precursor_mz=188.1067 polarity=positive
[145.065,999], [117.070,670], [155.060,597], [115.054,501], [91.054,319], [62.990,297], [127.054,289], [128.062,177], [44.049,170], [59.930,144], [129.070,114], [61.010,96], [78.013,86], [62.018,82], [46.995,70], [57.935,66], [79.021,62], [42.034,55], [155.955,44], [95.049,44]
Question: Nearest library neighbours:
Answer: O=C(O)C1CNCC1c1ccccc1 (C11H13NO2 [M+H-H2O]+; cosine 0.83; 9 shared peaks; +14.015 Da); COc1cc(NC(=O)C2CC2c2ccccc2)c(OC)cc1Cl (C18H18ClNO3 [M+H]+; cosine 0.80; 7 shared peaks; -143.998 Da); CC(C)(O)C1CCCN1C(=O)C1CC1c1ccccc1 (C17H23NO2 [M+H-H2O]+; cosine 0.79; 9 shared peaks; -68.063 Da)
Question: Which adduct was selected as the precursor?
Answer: [M+H-H2O]+
Question: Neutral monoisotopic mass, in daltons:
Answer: 205.1103
Question: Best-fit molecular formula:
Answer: C12H15NO2
Question: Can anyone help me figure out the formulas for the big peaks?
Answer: 145.065 C10H9O+, 129.070 C10H9+, 128.062 C10H8+, 127.054 C10H7+, 117.070 C9H9+, 115.054 C9H7+, 91.054 C7H7+, 44.049 C2H6N+
Question: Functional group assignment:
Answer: carboxylic acid, tertiary amine, benzene ring, pyrrolidine
Question: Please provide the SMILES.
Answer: CN1CC(C(=O)O)C(c2ccccc2)C1
Question: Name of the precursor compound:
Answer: 1-methyl-4-phenylpyrrolidine-3-carboxylic acid
Question: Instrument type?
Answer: Orbitrap ID-X
Question: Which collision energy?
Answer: NCE 60%
